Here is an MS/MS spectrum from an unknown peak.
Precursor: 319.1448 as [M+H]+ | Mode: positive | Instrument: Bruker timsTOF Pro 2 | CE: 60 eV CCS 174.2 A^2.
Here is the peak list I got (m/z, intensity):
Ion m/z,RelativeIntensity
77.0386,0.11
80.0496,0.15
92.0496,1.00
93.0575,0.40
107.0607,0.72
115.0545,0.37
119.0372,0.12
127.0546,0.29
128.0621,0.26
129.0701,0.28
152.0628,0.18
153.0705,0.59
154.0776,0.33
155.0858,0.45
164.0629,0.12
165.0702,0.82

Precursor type [M+H]+; M(neutral) = 319.1448 - 1.0073 = 318.1375 Da.
Accurate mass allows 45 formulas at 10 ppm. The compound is C20H18N2O2 (+2.2 ppm, 13 rings plus double bonds).
The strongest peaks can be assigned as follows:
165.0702 C13H9+, loss of C7H10N2O2
155.0858 C12H11+, loss of C8H8N2O2
154.0776 C12H10+, loss of C8H9N2O2
153.0705 C12H9+, loss of C8H10N2O2
107.0607 C6H7N2+, loss of C14H12O2
93.0575 C6H7N+, loss of C14H12NO2
92.0496 C6H6N+, loss of C14H13NO2
Product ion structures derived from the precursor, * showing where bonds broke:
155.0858 *c1ccccc1-c1ccccc1
154.0776 *c1ccccc1-c1ccccc1
153.0705 *c1ccccc1-c1ccccc1
107.0607 *NCc1ccccn1
Solution: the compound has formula C20H18N2O2 and SMILES c1cccc(-c2ccccc2)c1OCC(=O)NCc1ccccn1.
